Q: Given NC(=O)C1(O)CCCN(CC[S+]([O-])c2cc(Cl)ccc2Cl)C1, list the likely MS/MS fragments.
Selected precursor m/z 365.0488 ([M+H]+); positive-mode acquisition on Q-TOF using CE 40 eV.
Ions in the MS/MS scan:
**strong, 30-100%** 126.079 [C6H10N2O+]	126.092 [C7H12NO+]	171.113 [C8H15N2O2+]
**medium, 5-30%** 82.066 [C5H8N+]	100.076 [C5H10NO+]	110.060 [C6H8NO+]	139.087 [C7H11N2O+]	153.103 [C8H13N2O+]	157.097 [C7H13N2O2+]
**weak, 0-5%** 70.066 [C4H8N+]	136.076 [C8H10NO+]
CCS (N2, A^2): 175.9
